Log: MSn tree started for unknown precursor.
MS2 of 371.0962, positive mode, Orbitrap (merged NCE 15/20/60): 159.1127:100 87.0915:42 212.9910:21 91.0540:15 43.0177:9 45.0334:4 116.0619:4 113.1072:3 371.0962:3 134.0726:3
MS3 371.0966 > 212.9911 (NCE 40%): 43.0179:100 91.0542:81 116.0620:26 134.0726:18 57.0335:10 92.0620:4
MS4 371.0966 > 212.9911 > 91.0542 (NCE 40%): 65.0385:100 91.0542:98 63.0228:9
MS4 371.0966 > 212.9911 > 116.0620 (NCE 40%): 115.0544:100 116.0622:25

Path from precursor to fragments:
C16H24BrN2O3+ -(C7H14N2O2)-> C9H10BrO+ -(BrH2O)-> C9H8+
Which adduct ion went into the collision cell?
[M+H]+
Composition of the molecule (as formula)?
C16H23BrN2O3
Identify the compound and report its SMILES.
c1cc(C(C)(CO)N2CCN(C(=O)C(C)O)CC2)ccc1Br
